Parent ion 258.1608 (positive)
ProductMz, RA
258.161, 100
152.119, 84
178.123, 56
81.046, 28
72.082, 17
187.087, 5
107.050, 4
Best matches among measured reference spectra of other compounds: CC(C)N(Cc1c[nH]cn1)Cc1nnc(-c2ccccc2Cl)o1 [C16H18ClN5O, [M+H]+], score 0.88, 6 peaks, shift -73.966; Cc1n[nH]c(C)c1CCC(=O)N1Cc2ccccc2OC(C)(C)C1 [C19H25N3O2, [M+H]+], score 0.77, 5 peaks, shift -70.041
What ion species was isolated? [M+H]+
So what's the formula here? C15H19N3O
Rings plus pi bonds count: 8
Proposed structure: CC1(C)CN(Cc2c[nH]cn2)Cc2ccccc2O1
Instrument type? Bruker timsTOF Pro 2
CE: 20 eV
Collision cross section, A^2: 157.5
